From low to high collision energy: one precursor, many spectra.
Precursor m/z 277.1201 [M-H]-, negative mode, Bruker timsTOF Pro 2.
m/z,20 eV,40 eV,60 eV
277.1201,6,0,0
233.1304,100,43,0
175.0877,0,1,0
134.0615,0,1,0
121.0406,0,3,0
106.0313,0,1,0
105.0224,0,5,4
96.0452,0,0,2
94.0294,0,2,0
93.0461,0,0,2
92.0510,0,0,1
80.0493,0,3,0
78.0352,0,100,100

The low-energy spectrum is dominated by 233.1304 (C13H17N2O2-), the high-energy spectrum by 78.0352 (C5H4N-).
Determine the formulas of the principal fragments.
233.1304 C13H17N2O2-, 78.0352 C5H4N-
Which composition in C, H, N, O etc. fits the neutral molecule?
C14H18N2O4
What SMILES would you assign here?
CC1(C)CC(NC(=O)c2cccc(C(=O)O)n2)CCO1
